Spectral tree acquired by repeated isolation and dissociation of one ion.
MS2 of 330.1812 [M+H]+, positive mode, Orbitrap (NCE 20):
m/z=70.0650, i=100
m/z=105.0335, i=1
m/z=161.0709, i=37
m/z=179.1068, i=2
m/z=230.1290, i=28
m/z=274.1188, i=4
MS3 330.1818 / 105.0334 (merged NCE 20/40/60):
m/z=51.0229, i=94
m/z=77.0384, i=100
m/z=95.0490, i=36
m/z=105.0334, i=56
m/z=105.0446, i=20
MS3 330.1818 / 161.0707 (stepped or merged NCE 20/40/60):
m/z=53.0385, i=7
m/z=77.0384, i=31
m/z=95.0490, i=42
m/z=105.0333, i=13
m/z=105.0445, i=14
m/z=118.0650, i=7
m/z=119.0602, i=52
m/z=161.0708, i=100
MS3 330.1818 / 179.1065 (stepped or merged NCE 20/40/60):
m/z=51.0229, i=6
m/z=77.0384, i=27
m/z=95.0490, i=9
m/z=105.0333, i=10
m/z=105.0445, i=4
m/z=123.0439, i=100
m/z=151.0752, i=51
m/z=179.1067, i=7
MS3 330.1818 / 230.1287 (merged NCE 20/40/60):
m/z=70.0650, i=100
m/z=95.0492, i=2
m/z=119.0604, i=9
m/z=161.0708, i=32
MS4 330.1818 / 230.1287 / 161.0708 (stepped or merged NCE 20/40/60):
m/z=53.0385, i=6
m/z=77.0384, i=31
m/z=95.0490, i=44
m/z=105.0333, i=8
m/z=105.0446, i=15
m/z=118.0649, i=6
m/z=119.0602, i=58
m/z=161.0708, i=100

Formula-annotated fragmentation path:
C18H24N3O3+, minus C9H15NO2 gives C9H9N2O+
C18H24N3O3+, minus C5H8O2 gives C13H16N3O+, minus C4H7N gives C9H9N2O+
FORMULA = C18H23N3O3
SMILES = CC(C)(C)OC(=O)N1CCCC1Cc1nnc(-c2ccccc2)o1
